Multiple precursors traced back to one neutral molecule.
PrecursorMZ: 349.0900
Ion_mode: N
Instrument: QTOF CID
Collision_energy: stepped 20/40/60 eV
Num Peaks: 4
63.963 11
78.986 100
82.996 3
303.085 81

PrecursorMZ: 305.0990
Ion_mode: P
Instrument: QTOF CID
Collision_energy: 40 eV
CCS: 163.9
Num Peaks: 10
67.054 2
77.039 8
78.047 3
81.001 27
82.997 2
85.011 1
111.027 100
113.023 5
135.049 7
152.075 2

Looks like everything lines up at 304.0918 from 349.0900 as [M+HCOO]-, 304.0917 from 305.0990 as [M+H]+ neutral.
1. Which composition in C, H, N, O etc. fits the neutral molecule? C12H20N2O3S2
2. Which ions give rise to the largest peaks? from the [M+H]+ precursor, 135.049 C5H11O2S+; 111.027 C6H7S+; 81.001 CH5O2S+
3. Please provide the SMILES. CC(CCS(C)(=O)=O)NC(=O)NC(C)c1cccs1
